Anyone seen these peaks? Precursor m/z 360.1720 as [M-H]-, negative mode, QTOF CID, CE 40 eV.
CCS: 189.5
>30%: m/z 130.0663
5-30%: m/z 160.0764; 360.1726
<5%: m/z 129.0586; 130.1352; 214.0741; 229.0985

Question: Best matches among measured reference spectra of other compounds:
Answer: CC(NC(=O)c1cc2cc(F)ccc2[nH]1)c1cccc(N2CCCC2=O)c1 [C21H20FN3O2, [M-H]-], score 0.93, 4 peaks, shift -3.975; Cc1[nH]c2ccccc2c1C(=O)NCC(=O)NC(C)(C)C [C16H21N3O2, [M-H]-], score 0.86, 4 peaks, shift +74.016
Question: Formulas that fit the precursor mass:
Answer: C22H23N3O2 (+0.7 ppm), C15H28N3O5P (+7.3 ppm), C20H22F3N3 (+7.5 ppm); 56 CHNOPSFCl formulas within 10 ppm
Question: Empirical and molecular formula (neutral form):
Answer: C22H23N3O2
Question: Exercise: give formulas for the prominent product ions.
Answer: 160.0764 C10H10NO-; 130.0663 C9H8N-; 129.0586 C9H7N-
Question: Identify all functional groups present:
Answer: amide, lactam, benzene ring, indole
Question: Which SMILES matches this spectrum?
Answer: Cc1ccc2[nH]c(C(=O)NC(C)c3cccc(N4CCCC4=O)c3)cc2c1
Question: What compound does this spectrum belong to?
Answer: 5-methyl-N-{1-[3-(2-oxopyrrolidin-1-yl)phenyl]ethyl}-1H-indole-2-carboxamide
